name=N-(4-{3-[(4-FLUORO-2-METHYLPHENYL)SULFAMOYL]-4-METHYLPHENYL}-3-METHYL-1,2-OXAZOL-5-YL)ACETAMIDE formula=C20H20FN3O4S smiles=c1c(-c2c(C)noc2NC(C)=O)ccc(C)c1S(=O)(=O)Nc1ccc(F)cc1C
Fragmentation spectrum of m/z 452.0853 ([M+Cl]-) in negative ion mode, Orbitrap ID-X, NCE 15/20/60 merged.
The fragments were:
**Intense (>30%)** 187.0629, 416.1085
**Moderate (5-30%)** 124.0561 [C7H7FN-], 143.0732 [C10H9N-], 144.0810 [C10H10N-], 180.0115, 186.0789, 202.0499, 208.0428 [C10H10NO2S-], 228.0893, 305.0754, 331.0912, 347.0859
**Faint (<5%)** 134.0403, 168.0685, 374.0971
